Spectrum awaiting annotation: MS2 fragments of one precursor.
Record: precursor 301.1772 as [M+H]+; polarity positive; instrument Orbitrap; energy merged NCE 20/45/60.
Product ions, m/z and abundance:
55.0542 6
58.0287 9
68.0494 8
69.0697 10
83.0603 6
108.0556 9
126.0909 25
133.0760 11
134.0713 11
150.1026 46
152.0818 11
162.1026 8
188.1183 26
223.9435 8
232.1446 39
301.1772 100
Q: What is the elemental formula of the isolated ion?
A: C15H21N6O+
Q: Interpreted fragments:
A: 232.1446 C13H18N3O+; 188.1183 C11H14N3+; 152.0818 C7H10N3O+; 150.1026 C8H12N3+; 133.0760 C8H9N2+
Q: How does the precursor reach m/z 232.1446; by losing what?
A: C2H3N3
Q: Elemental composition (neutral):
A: C15H20N6O
Q: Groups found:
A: aniline nitrogen, pyrimidine
Q: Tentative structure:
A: Cc1cc(NCC2CCC(c3ncn[nH]3)O2)nc(C2CC2)n1
